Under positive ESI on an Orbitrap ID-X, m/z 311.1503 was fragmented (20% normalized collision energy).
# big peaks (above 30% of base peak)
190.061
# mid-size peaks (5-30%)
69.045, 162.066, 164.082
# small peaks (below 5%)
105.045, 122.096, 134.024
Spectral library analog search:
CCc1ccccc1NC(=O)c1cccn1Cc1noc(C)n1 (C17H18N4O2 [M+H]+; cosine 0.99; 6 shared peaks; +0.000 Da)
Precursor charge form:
[M+H]+
Calc. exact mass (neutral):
310.1430
Formula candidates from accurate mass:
C17H18N4O2 (+0.2 ppm), C10H18N10S (-2.1 ppm), C9H22N6O4S (+2.3 ppm), C12H21F3N4S (-2.8 ppm), C12H19ClN8 (+2.9 ppm); 16 CHNOPSFCl formulas within 5 ppm
Which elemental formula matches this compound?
C17H18N4O2
Fragment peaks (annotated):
190.061 C9H8N3O2+, 164.082 C8H10N3O+, 162.066 C8H8N3O+, 105.045 C6H5N2+, 69.045 C3H5N2+
Assigned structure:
Cc1cc(C)cc(NC(=O)c2cccn2Cc2noc(C)n2)c1
